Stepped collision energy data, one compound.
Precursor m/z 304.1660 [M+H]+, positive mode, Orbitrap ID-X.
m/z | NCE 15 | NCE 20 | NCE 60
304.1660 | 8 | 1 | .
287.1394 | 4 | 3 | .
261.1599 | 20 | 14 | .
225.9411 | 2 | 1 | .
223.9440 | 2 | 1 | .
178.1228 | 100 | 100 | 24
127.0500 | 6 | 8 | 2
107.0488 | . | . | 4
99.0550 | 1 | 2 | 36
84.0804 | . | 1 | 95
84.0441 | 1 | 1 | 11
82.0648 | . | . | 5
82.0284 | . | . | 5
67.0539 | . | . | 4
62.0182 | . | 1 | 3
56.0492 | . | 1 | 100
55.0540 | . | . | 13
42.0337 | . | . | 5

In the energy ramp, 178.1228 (C11H16NO+) starts as the base peak and 56.0492 (C3H6N+) ends as it.
Formula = C16H21N3O3
Smiles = c1cc(O)ccc1C1CCN(C(=O)C2(NC(N)=O)CC2)CC1
